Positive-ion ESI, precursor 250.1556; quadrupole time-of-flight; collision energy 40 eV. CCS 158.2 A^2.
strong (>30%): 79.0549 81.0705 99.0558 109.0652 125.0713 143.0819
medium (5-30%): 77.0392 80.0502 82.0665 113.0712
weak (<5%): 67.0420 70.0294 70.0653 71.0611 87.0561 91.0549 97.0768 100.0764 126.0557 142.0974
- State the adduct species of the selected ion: [M+H]+
- What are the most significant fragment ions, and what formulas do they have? 125.0713 C6H9N2O+, 99.0558 C4H7N2O+, 81.0705 C6H9+
- Assignment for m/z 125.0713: C6H9N2O+
- Neutral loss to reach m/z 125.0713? C7H11NO
- Identify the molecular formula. C13H19N3O2
- Notes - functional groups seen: amide; urea
- Compound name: 1-(1-{bicyclo[3.1.0]hexane-6-carbonyl}azetidin-3-yl)imidazolidin-2-one
- What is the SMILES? O=C(C1C2CCCC21)N1CC(N2CCNC2=O)C1
